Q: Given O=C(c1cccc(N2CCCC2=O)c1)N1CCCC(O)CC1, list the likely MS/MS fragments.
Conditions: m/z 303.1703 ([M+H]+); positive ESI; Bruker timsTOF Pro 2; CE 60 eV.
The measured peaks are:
strong (>30%): 104.0503 [C7H6N+] 117.0601 132.0456 [C8H6NO+] 160.0765 [C10H10NO+]
medium (5-30%): 77.0388 [C6H5+] 91.0549 105.0704 115.0550 [C9H7+] 118.0295 [C7H4NO+] 130.0659 [C9H8N+] 131.0737 [C9H9N+] 132.0815 [C9H10N+] 188.0714 [C11H10NO2+]
weak (<5%): 79.0545 [C6H7+] 90.0345 [C6H4N+] 103.0549 [C8H7+]
